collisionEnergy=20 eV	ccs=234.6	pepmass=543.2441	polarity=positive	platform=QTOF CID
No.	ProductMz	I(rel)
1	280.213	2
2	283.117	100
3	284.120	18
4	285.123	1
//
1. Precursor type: [2M+Na]+
2. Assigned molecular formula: C13H16N4O2
3. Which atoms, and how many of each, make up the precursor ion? C26H32N8NaO4+
4. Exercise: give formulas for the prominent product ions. 283.117 C13H16N4NaO2+
